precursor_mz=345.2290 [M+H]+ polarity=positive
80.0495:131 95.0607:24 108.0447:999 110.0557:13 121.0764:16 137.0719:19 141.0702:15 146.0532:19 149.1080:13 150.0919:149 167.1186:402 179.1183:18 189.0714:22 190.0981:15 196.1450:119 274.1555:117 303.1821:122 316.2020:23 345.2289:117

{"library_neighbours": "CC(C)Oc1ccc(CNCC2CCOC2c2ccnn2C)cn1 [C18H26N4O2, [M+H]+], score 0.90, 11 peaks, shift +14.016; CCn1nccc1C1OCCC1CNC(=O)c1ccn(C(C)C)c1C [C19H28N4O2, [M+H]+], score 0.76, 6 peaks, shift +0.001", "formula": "C19H28N4O2", "precursor_ion": "C19H29N4O2+", "fragments": "303.1821 C16H23N4O2+; 167.1186 C9H15N2O+; 150.0919 C9H12NO+; 108.0447 C6H6NO+; 80.0495 C5H6N+", "neutral_losses": "C3H6 (propene) to 303.1821", "smiles": "Cn1nccc1C1OCCCC1CNCc1ccc(OC(C)C)nc1", "instrument": "Bruker timsTOF Pro 2", "collision_energy": "20/40/60 eV combined", "ccs": "189.7"}
